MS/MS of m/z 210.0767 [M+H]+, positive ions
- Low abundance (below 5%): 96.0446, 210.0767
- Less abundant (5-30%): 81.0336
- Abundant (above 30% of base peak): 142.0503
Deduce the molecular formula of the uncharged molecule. C10H11NO4. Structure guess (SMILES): O=C(O)C1CC(=O)N(Cc2ccco2)C1. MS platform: Orbitrap ID-X. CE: NCE 15.
